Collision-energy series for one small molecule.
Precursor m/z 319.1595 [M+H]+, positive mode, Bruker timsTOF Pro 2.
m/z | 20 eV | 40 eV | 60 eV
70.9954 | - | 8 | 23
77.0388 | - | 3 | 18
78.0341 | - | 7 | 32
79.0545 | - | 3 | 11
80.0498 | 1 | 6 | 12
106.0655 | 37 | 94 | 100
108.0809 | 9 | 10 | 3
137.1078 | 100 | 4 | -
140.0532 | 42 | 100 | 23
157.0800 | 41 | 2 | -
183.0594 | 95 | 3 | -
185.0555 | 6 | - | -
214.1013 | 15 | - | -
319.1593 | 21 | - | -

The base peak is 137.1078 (C8H13N2+) when the collision energy is low and 106.0655 (C7H8N+) when it is high.
fragments	214.1013 C9H16N3OS+; 183.0594 C8H11N2OS+; 157.0800 C7H13N2S+; 140.0532 C7H10NS+; 137.1078 C8H13N2+; 106.0655 C7H8N+; 80.0498 C5H6N+; 78.0341 C5H4N+
formula	C16H22N4OS
smiles	CC(C)c1nc(CNC(=O)N(C)C(C)c2cccnc2)cs1
